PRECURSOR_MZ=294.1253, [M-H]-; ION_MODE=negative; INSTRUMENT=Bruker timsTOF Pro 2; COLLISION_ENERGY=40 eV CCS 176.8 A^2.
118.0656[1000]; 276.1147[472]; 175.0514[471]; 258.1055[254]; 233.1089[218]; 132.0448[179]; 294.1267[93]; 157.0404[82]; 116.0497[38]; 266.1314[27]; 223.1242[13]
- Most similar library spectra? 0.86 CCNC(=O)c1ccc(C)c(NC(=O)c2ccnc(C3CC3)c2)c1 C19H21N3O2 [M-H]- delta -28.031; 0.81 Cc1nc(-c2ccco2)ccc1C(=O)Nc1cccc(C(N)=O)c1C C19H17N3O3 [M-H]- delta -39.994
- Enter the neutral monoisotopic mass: 295.1321
- Based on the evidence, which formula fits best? C17H17N3O2
- Label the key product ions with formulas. 276.1147 C17H14N3O-; 233.1089 C16H13N2-; 175.0514 C9H7N2O2-; 132.0448 C8H6NO-; 118.0656 C8H8N-
- Which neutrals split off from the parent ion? H2O (water) to 276.1147
- Please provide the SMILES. Cc1ccc(C(N)=O)cc1NC(=O)c1ccnc(C2CC2)c1
